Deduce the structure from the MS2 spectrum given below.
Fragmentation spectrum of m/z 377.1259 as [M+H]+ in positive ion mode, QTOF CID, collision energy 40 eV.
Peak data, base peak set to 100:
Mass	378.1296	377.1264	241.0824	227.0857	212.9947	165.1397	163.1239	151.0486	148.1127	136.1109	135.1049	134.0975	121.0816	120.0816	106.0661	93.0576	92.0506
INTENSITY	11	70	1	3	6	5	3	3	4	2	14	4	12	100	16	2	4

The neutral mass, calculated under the [M+H]+ assumption, is 377.1259 - 1.0073 = 376.1186 Da.
Taking C15H19F3N4O2S from the 131 candidates at 10 ppm (+1.4 ppm error, RDBE 7).
Product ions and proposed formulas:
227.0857 C10H15N2O2S+, loss of C5H5F3N2
212.9947 C5H4F3N2O2S+, loss of C10H16N2
Give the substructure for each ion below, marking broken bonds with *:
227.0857 *S(=O)(=O)NCC(c1cccnc1)C(C)C
212.9947 *S(=O)(=O)c1cnn(CC(F)(F)F)c1
Hence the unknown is c1(S(=O)(=O)NCC(c2cccnc2)C(C)C)cnn(CC(F)(F)F)c1, corresponding to C15H19F3N4O2S.
